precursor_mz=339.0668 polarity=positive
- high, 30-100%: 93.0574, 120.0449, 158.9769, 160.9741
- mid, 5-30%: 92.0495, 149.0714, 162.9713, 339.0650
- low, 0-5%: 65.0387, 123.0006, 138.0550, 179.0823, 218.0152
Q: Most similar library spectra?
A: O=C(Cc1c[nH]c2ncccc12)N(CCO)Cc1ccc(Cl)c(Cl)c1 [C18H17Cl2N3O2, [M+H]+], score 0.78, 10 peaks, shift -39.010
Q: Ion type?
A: [M+H]+
Q: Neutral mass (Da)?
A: 338.0589
Q: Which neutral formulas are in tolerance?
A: C16H16Cl2N2O2 (+1.9 ppm), C17H8F2N4O2 (-5.9 ppm), C12H11F5N4S (-8.7 ppm); 125 CHNOPSFCl formulas within 10 ppm
Q: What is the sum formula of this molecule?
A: C16H16Cl2N2O2
Q: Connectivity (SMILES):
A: c1(CN(CCO)C(=O)Cc2cccnc2)ccc(Cl)c(Cl)c1
Q: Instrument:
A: Bruker timsTOF Pro 2
Q: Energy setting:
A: 40 eV
Q: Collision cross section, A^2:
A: 177.2
